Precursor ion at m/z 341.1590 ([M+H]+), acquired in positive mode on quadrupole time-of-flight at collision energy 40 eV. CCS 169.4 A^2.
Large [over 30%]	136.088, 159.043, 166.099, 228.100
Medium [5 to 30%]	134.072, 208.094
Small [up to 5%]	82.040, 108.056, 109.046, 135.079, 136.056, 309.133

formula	C16H19F3N4O
smiles	COCc1nc2n(n1)CCCC2NCc1ccccc1C(F)(F)F
